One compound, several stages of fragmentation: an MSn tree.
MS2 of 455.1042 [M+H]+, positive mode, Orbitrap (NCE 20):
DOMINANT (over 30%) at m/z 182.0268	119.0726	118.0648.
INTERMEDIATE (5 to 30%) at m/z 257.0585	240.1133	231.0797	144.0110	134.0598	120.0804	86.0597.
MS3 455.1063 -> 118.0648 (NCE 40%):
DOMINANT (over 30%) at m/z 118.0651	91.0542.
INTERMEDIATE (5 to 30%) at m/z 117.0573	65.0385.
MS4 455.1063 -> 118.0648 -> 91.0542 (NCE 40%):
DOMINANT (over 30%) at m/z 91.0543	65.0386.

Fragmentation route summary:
C18H23N4O6S2+ -(C10H15N3O6S2)-> C8H8N+ -(CHN)-> C7H7+
Q: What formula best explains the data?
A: C18H22N4O6S2
Q: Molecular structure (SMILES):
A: Cn1cc(S(=O)(=O)N2CCOCC2)cc1C(=O)NS(=O)(=O)N1CCc2ccccc21
